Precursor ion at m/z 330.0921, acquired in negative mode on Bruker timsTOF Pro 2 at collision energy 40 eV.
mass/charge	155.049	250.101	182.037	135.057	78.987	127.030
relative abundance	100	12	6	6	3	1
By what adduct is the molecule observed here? [M-H]-. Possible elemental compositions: C16H17N3O3S (+0.9 ppm), C13H18FN3O4S (-2.5 ppm), C12H19ClN5O2P (+8.7 ppm), C13H21N3O3S2 (-9.2 ppm); 65 CHNOPSFCl formulas within 10 ppm. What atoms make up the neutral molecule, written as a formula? C16H17N3O3S. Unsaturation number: 10. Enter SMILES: CS(=O)(=O)C1(c2nc(-c3cccc4[nH]ccc34)no2)CCCC1.
